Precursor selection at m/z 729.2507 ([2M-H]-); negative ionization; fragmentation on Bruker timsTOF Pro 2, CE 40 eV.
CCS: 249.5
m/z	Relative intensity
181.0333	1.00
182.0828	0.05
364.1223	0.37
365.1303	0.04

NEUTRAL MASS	365.1297
FORMULA	C18H23NO5S
FRAGMENTS	364.1223 C18H22NO5S-; 182.0828 C9H12NO3-; 181.0333 C9H9O2S-
SMILES	O=C(O)C1CCCN(C(=O)CCS(=O)(=O)c2ccc3c(c2)CCC3)C1
